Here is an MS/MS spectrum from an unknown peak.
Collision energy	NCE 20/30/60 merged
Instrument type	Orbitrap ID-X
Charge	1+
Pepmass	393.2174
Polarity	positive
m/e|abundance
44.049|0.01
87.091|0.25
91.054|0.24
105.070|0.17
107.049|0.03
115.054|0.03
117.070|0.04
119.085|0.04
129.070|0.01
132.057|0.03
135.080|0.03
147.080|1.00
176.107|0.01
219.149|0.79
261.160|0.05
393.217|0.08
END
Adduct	[M+H]+
Neutral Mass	392.2100
Fragments	261.160 C15H21N2O2+, 219.149 C13H19N2O+, 147.080 C10H11O+, 119.085 C9H11+, 117.070 C9H9+, 105.070 C8H9+, 91.054 C7H7+, 87.091 C4H11N2+
Formula	C24H28N2O3
Rdbe	12
Smiles	COc1cccc2c1C(C(=O)N1CCN(C(=O)Cc3ccccc3C)CC1)CC2
